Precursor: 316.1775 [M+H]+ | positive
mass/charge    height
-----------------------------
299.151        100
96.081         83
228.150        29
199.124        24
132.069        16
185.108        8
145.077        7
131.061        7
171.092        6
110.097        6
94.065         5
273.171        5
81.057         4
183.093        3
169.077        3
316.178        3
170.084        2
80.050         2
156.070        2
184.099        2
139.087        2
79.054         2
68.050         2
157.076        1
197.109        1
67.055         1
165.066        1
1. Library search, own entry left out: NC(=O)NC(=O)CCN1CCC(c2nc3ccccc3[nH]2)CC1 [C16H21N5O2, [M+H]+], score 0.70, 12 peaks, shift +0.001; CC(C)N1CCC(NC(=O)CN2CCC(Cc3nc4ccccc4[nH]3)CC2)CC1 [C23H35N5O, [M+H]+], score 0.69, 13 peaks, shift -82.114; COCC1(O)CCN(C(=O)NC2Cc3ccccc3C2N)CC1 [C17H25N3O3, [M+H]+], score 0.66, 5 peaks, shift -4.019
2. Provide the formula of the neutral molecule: C16H21N5O2
3. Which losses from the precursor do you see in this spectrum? H3N (ammonia) to 299.151
4. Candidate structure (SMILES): NC(=O)NC(=O)CN1CCC(Cc2nc3ccccc3[nH]2)CC1
5. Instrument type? Bruker timsTOF Pro 2
6. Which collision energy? stepped 20/40/60 eV
7. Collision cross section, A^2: 171.3
